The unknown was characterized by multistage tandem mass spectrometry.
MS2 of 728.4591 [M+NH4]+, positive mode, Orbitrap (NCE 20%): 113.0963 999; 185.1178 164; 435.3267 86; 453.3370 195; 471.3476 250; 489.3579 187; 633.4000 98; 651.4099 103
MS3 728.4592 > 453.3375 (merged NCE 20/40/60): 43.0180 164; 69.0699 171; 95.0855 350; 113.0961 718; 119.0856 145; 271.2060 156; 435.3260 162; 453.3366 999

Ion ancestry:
C38H66NO12+ -(C8H21NO9)-> C30H45O3+
formula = C38H62O12
class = Lipids and lipid-like molecules > Steroids and steroid derivatives > Steroidal glycosides
smiles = CC(=O)OC1CC2(C)C3CC=C4C(CC(OC5OC(CO)C(O)C(O)C5O)C(O)C4(C)C)C3(C)CCC2(C)C1C(C)(O)C(=O)CCC(C)(C)O
